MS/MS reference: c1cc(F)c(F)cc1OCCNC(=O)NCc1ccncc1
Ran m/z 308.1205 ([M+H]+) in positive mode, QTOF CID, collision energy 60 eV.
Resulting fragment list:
MZ = 67.042 intensity = 21, MZ = 79.042 intensity = 98, MZ = 80.050 intensity = 399, MZ = 92.050 intensity = 98, MZ = 93.057 intensity = 1000, MZ = 94.053 intensity = 39, MZ = 107.061 intensity = 454, MZ = 117.045 intensity = 24, MZ = 121.040 intensity = 35, MZ = 135.056 intensity = 462
Collision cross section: 163.7
